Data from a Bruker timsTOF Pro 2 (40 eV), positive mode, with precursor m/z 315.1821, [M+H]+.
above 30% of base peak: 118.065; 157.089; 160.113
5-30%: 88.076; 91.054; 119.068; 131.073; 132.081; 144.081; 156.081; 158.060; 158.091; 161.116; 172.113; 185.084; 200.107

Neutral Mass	314.1743
Precursor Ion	C17H23N4O2+
Fragments	185.084 C10H9N4+; 91.054 C7H7+; 88.076 C4H10NO+
Formula	C17H22N4O2
Rdbe	9
Groups	amide, benzene ring, morpholine
Smiles	Cc1ccc(-n2nnc(C(=O)N3CCOCC3)c2C(C)C)cc1
Name	4-[1-(4-methylphenyl)-5-(propan-2-yl)-1H-1,2,3-triazole-4-carbonyl]morpholine
